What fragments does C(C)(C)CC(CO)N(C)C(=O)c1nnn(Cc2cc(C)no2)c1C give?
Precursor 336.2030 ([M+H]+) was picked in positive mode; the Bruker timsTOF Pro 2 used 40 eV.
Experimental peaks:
96.0450|1.00 (C5H6NO+)
83.0611|0.15
137.0717|0.14
136.0406|0.14
108.0454|0.12
82.0659|0.10
149.0716|0.07
111.0558|0.07
183.1501|0.07
98.0610|0.07 (C5H8NO+)
205.0735|0.07 (C9H9N4O2+)
114.1282|0.06 (C7H16N+)
80.0499|0.06 (C5H6N+)
179.0821|0.06
110.0607|0.05
177.0668|0.05
CCS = 180.9
